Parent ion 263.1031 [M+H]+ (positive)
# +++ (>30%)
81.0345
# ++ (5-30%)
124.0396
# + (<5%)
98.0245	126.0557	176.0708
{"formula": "C13H14N2O4", "fragments": "124.0396 C6H6NO2+; 81.0345 C5H5O+", "smiles": "CN(Cc1ccoc1)C(=O)c1noc2c1COCC2", "name": "N-[(furan-3-yl)methyl]-N-methyl-4H,6H,7H-pyrano[3,4-d][1,2]oxazole-3-carboxamide", "instrument": "Bruker timsTOF Pro 2", "collision_energy": "20/40/60 eV combined", "ccs": "155.7"}
